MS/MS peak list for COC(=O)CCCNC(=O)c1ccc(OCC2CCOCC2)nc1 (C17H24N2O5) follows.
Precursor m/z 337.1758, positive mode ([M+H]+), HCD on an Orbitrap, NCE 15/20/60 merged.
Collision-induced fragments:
337.1754:4%, 220.0965:2%, 122.0232:8%, 99.0800:100%, 81.0695:7%, 79.0538:2%, 69.0695:16%, 57.0332:5%, 43.0177:5%
